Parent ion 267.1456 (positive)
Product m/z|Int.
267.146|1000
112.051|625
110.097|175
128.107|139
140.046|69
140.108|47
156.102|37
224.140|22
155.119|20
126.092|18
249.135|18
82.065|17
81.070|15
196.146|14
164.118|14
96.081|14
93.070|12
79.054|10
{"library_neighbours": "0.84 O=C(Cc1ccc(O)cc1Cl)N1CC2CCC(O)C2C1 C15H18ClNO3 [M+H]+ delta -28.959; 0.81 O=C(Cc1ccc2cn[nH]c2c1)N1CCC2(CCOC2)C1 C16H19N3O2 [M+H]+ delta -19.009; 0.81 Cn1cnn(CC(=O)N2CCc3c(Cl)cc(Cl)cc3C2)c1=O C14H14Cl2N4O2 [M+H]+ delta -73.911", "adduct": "[M+H]+", "candidate_formulas": "C12H18N4O3 (+1.6 ppm), C11H22O7 (+6.7 ppm), C12H18F4N2 (-8.6 ppm); 11 CHNOPSFCl formulas within 10 ppm", "formula": "C12H18N4O3", "rdbe": "6", "name": "rac-1-{2-[(4aR,7aS)-octahydrofuro[3,4-b]pyridin-1-yl]-2-oxoethyl}-4-methyl-4,5-dihydro-1H-1,2,4-triazol-5-one", "smiles": "Cn1cnn(CC(=O)N2CCCC3COCC32)c1=O", "instrument": "Bruker timsTOF Pro 2", "collision_energy": "stepped 20/40/60 eV", "ccs": "158.4"}
